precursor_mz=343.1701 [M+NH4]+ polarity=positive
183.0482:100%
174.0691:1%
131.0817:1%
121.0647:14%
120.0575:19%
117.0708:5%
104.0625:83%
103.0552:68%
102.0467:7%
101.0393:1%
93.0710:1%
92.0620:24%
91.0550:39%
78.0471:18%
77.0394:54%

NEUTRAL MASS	325.1348
FORMULA	C16H23NO4S
FRAGMENTS	183.0482 C9H11O2S+; 104.0625 C8H8+; 103.0552 C8H7+
DIAGNOSTIC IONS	91.0550 = benzyl/tropylium; 77.0394 = phenyl
SMILES	Cc1ccc(CNC(=O)C2(C(C)C)COC2)cc1S(C)(=O)=O
INSTRUMENT	Bruker timsTOF Pro 2
COLLISION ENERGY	60 eV
